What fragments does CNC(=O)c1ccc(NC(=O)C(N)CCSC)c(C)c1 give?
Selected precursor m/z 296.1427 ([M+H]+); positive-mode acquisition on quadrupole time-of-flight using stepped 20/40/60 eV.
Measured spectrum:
(91.0553, 3) "C7H7+"
(93.0582, 7)
(104.0537, 22) "C4H10NS+"
(106.0663, 8) "C7H8N+"
(108.0818, 18) "C7H10N+"
(134.0610, 39) "C8H8NO+"
(146.0607, 3) "C9H8NO+"
(165.1031, 100) "C9H13N2O+"
(248.1401, 9) "C13H18N3O2+"
CCS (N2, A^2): 177.5
